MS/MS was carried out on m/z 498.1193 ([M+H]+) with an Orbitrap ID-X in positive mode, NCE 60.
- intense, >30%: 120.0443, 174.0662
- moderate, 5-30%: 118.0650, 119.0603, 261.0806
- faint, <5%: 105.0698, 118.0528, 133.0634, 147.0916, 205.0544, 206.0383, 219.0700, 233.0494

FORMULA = C22H23N7OS3
GROUPS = amide; aniline nitrogen; thioether; benzene ring
SMILES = CCn1c(SCC(=O)Nc2nnc(SCc3cccc(C)c3)s2)nnc1-c1ccc(N)cc1
